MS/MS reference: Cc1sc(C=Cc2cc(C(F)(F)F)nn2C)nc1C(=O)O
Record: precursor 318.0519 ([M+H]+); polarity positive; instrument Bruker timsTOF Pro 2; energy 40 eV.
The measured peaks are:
30-100%:
98.991; 187.015; 207.021; 219.021; 252.041; 272.048; 300.043
5-30%:
70.996
CCS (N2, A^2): 174.6
